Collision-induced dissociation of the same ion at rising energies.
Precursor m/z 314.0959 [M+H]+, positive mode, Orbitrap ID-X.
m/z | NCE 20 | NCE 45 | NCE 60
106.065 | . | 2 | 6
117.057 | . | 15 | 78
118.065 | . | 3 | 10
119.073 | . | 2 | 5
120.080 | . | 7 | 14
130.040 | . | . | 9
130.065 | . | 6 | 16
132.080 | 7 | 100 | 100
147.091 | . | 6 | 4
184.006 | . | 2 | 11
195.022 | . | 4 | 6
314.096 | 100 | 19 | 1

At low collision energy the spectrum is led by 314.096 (C16H16N3O2S+); at high energy, 132.080 (C9H10N+) takes over.
1. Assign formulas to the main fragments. 132.080 C9H10N+, 130.065 C9H8N+, 120.080 C8H10N+, 117.057 C8H7N+
2. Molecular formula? C16H15N3O2S
3. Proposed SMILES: O=S1(=O)N=C(N2CCC(c3ccccn3)C2)c2ccccc21
